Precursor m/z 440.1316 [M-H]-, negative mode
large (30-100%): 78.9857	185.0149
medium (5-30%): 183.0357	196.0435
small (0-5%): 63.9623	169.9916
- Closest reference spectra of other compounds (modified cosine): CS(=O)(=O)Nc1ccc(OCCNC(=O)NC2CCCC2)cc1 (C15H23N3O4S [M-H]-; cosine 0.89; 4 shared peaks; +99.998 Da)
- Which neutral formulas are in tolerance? C19H27N3O5S2 (-0.8 ppm), C16H28NO11P (-2.5 ppm), C24H25Cl2N3O (+3.2 ppm), C16H28FN3O6S2 (-3.4 ppm); 111 CHNOPSFCl formulas within 5 ppm
- Molecular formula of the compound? C19H27N3O5S2
- What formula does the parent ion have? C19H26N3O5S2-
- Structure, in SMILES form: CN(CCOc1ccc(NS(C)(=O)=O)cc1)CCc1ccc(NS(C)(=O)=O)cc1
- What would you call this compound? Dofetilide
- Which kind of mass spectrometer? Orbitrap ID-X
- CE: 45% (normalized)
